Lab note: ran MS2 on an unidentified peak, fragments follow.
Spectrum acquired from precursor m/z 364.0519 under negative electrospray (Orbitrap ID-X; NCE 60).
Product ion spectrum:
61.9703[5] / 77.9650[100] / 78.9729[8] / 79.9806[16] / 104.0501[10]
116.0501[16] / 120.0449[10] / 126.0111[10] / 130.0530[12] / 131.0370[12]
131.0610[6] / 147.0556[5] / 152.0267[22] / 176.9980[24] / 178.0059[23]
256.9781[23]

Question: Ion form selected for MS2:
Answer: [M-H]-
Question: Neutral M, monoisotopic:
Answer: 365.0601
Question: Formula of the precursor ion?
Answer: C16H15ClN3O3S-
Question: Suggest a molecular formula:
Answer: C16H16ClN3O3S
Question: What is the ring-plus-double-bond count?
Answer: 10
Question: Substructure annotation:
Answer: lactam, aniline nitrogen, sulfonamide, benzene ring, aryl chloride
Question: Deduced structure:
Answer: Cc1ccccc1N1C(=O)c2cc(S(N)(=O)=O)c(Cl)cc2NC1C
Question: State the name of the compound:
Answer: BIDD:GT0410
